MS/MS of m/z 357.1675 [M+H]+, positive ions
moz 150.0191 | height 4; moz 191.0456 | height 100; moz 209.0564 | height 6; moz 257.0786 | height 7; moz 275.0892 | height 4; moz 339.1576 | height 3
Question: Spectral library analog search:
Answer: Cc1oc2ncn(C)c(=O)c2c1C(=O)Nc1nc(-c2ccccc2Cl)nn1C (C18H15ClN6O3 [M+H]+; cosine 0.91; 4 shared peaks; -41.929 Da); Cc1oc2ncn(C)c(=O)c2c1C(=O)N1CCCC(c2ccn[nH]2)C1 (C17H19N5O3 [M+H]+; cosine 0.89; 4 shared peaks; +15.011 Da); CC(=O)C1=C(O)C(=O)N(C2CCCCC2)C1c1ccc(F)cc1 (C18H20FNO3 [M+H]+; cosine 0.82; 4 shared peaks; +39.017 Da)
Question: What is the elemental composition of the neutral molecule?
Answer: C17H20N6O3
Question: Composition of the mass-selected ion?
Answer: C17H21N6O3+
Question: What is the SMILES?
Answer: Cc1oc2ncn(C)c(=O)c2c1C(=O)Nc1ncn(C2CCCCC2)n1
Question: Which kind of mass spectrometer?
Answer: Bruker timsTOF Pro 2
Question: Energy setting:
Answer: 40 eV
Question: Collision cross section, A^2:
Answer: 187.5
